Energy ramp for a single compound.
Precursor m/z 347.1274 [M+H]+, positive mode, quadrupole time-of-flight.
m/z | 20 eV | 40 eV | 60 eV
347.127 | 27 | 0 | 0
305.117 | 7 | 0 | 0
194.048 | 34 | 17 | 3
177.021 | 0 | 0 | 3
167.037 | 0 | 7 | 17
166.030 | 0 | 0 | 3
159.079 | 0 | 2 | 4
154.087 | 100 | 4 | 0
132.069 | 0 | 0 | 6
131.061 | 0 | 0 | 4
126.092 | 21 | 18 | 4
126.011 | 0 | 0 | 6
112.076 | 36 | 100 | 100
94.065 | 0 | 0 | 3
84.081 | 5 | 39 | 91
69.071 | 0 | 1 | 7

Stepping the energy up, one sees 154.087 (C8H12NO2+) lose its lead to 112.076 (C6H10NO+).
{"formula": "C17H19ClN4O2", "smiles": "CC(=O)N1CCCC(C(=O)Nc2cccc(Cl)c2-n2cccn2)C1"}
